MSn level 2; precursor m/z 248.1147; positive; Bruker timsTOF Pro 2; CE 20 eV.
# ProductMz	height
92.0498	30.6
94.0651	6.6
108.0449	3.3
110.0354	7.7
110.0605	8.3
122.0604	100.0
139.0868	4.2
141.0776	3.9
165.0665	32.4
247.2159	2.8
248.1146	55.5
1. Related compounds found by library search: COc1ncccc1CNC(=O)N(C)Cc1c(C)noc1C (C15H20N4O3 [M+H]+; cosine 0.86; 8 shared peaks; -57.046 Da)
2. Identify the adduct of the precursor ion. [M+H]+
3. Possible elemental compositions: C6H16F3N5S (-1.7 ppm), C11H13N5O2 (+2.0 ppm), C11H21NOS2 (+3.9 ppm), C6H14ClN9 (+5.5 ppm), C6H13F4N5O (+7.3 ppm); 10 CHNOPSFCl formulas within 10 ppm
4. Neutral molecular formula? C11H13N5O2
5. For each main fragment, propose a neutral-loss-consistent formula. 165.0665 C8H9N2O2+, 122.0604 C7H8NO+, 92.0498 C6H6N+
6. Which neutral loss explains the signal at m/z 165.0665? C3H5N3
7. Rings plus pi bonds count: 8
8. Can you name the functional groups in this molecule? methoxy, urea, pyridine, pyrazole
9. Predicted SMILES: COc1ncccc1CNC(=O)Nc1cn[nH]c1
